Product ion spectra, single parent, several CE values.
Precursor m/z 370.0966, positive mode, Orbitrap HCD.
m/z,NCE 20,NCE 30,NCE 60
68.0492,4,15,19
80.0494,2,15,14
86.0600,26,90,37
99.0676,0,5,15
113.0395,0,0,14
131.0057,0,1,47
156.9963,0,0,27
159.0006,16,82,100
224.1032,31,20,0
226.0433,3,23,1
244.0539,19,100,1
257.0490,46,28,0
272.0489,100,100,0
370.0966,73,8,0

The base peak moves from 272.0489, C12H12ClFNO3+, at the lowest energy to 159.0006, C7H5ClFO+, at the highest.
What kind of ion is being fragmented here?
[M+H]+
Composition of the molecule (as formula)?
C16H17ClFN3O4
Identify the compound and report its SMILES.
CCc1nnc(C2CC(O)CN2C(=O)COc2ccc(F)c(Cl)c2)o1
Title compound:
2-(3-chloro-4-fluorophenoxy)-1-[(2R,4R)-2-(5-ethyl-1,3,4-oxadiazol-2-yl)-4-hydroxypyrrolidin-1-yl]ethan-1-one
